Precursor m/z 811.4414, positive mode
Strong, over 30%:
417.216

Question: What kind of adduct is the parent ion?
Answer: [2M+Na]+
Question: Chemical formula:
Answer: C24H30N2O3
Question: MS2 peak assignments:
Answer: 417.216 C24H30N2NaO3+
Question: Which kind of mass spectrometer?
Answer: Bruker timsTOF Pro 2
Question: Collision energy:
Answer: 20/40/60 eV combined
Question: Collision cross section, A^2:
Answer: 282.1
